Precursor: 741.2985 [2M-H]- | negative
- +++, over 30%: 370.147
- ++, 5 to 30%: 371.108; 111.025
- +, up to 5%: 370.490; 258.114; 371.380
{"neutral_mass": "371.1533", "formula": "C21H22FNO4", "precursor_ion": "C42H43F2N2O8-", "name": "4-{3-[4-(4-fluorophenoxy)piperidin-1-yl]-3-oxopropyl}benzoic acid", "smiles": "O=C(O)c1ccc(CCC(=O)N2CCC(Oc3ccc(F)cc3)CC2)cc1", "instrument": "Bruker timsTOF Pro 2", "collision_energy": "stepped 20/40/60 eV", "ccs": "268.9"}
